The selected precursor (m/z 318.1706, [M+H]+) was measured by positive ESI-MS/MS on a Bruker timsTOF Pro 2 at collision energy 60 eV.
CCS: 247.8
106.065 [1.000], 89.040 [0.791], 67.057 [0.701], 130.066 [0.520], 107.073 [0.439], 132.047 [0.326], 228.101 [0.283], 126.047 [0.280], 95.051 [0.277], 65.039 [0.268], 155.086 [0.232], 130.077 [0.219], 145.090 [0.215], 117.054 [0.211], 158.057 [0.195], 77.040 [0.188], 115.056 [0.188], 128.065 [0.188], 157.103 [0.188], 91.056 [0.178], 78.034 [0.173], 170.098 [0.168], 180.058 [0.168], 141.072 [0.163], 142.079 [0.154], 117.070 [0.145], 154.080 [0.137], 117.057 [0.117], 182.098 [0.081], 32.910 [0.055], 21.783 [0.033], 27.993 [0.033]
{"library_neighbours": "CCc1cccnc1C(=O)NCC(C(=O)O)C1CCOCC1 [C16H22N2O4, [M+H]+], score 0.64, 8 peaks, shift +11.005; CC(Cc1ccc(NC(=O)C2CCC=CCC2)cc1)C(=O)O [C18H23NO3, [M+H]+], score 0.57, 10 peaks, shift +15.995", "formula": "C18H23NO4", "fragments": "106.065 C7H8N+; 89.040 C7H5+; 67.057 C5H7+", "diagnostic_ions": "77.040 = phenyl", "groups": "carboxylic acid; amide; benzene ring", "smiles": "c1(NC(=O)C2CCC(C(=O)O)C2)cccc(COCC2CC2)c1"}
